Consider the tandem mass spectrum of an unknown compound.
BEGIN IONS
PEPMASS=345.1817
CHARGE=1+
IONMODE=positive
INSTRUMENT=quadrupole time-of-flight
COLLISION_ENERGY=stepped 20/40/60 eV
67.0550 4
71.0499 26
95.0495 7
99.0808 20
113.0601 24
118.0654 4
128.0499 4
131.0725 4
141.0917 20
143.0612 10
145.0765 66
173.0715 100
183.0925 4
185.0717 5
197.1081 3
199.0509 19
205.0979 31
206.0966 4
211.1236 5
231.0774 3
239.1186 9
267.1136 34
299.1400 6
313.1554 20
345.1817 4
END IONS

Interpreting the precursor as [M+H]+ gives M = 345.1817 - 1.0073, i.e. 344.1744 Da.
Entry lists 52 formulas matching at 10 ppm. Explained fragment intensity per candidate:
C19H24N2O4 +2.4 ppm, 90%
C15H28F3O3P +4.7 ppm, 74%
C17H21FN6O -4.8 ppm, 72%
m/z 128.0499 fits C19H24N2O4 (as C9H6N+) and rules out C15H28F3O3P.
The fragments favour C19H24N2O4 (+2.4 ppm; RDBE 9).
Fragment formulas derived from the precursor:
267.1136 C16H15N2O2+, loss of C3H10O2
205.0979 C11H13N2O2+, loss of C8H12O2
173.0715 C10H9N2O+, loss of C9H16O3
145.0765 C9H9N2+, loss of C10H16O4
71.0499 C4H7O+, loss of C15H18N2O3
Record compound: methyl 3-[2-(3-ethoxycyclobutyl)acetamido]-1-methyl-1H-indole-2-carboxylate [C19H24N2O4] CCOC1CC(CC(=O)Nc2c(C(=O)OC)n(C)c3ccccc23)C1
No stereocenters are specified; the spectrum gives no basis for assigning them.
